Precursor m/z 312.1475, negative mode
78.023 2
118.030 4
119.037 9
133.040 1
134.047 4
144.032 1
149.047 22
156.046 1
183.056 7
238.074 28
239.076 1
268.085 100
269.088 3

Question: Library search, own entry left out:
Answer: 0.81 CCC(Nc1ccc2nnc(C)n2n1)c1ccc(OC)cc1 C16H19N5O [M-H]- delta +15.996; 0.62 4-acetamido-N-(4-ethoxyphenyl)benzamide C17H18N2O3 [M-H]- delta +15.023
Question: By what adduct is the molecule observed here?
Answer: [M-H]-
Question: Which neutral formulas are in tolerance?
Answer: C8H21ClFN9O (+2.0 ppm), C16H19N5O2 (+2.9 ppm), C11H25FN3O4P (-6.1 ppm), C13H20F5N3 (-9.5 ppm); 28 CHNOPSFCl formulas within 10 ppm
Question: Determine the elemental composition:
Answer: C16H19N5O2
Question: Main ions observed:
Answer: 268.085 C13H10N5O2-; 238.074 C12H8N5O-; 149.047 C6H5N4O-
Question: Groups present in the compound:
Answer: alcohol; methoxy; benzene ring
Question: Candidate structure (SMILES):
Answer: CCC(Nc1ccc2nnc(CO)n2n1)c1ccc(OC)cc1
Question: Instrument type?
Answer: Bruker timsTOF Pro 2
Question: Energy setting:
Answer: 40 eV
Question: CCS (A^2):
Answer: 177.2
